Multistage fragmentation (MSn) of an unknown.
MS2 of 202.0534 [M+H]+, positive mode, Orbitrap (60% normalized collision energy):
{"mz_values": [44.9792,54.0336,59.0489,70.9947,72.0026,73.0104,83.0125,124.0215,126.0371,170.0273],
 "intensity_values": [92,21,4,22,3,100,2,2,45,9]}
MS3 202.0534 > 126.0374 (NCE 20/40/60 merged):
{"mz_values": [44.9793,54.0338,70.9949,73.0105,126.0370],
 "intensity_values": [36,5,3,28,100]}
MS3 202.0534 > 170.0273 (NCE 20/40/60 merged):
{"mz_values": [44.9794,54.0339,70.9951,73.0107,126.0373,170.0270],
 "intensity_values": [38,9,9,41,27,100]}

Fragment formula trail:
C8H12NO3S+ -(C2H4O3)-> C6H8NS+
C8H12NO3S+ -(CH4O)-> C7H8NO2S+
{"formula": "C8H11NO3S", "smiles": "COC(C)c1nc(C)c(C(=O)O)s1"}
